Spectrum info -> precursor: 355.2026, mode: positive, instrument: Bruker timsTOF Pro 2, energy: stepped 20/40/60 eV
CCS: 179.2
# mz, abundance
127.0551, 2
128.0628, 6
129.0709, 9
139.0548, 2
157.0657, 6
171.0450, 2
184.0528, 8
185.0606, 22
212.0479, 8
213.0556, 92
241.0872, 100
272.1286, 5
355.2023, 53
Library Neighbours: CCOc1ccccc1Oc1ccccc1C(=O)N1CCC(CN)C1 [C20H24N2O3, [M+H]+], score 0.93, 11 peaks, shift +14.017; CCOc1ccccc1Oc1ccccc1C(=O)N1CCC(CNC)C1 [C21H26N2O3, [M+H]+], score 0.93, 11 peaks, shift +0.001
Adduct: [M+H]+
Neutral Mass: 354.1943
Formula: C21H26N2O3
Smiles: c1(Oc2ccccc2C(=O)N2CCC(NC)CC2)ccccc1OCC
Name: 1-[2-(2-ethoxyphenoxy)benzoyl]-N-methylpiperidin-4-amine
